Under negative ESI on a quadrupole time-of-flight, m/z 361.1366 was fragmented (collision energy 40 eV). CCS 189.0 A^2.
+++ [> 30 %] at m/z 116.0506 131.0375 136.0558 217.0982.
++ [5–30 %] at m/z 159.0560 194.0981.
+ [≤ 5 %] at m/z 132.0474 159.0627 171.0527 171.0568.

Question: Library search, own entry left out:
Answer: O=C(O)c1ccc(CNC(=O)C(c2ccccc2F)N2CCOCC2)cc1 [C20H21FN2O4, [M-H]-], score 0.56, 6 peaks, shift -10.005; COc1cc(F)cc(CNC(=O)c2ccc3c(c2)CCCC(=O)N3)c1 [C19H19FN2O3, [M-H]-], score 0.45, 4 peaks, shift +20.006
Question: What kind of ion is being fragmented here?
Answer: [M-H]-
Question: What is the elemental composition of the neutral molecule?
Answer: C19H20F2N2O3
Question: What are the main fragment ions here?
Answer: 217.0982 C12H13N2O2-; 194.0981 C11H13FNO-; 136.0558 C8H7FN-; 131.0375 C8H5NO-; 116.0506 C8H6N-
Question: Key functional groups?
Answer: amide; phenol; tertiary amine; benzene ring; morpholine; aryl fluoride
Question: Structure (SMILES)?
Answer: O=C(NCc1ccc(O)c(F)c1)C(c1ccccc1F)N1CCOCC1
